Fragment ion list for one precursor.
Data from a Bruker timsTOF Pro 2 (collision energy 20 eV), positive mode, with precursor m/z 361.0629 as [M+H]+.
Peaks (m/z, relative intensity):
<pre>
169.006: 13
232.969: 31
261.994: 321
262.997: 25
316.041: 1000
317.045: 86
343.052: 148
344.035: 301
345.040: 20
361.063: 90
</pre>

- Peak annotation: 344.035 C14H15ClNO5S+, 316.041 C13H15ClNO4S+, 261.994 C9H9ClNO4S+
- State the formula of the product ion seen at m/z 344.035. C14H15ClNO5S+
- Losses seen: H3N (ammonia) to 344.035, CH3NO (formamide (or NH3 + CO)) to 316.041
- Determine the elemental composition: C14H17ClN2O5S
- What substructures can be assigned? carboxylic acid, amide, sulfonamide, benzene ring, piperidine, aryl chloride
- SMILES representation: Cc1c(C(=O)O)cc(Cl)cc1S(=O)(=O)N1CCC(C(N)=O)CC1
